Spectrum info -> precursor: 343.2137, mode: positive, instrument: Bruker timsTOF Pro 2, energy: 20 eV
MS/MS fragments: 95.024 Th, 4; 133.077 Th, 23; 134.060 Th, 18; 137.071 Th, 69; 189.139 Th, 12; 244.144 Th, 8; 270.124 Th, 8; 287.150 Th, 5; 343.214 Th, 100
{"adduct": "[M+H]+", "precursor_ion": "C19H27N4O2+", "fragments": "287.150 C15H19N4O2+, 270.124 C15H16N3O2+, 244.144 C14H18N3O+, 189.139 C12H17N2+, 137.071 C7H9N2O+, 134.060 C8H8NO+, 133.077 C8H9N2+, 95.024 C4H3N2O+", "formula": "C19H26N4O2", "rdbe": "9", "smiles": "CCC(C)NC(=O)c1ccc(NC(=O)c2ccn(C(C)C)n2)c(C)c1"}
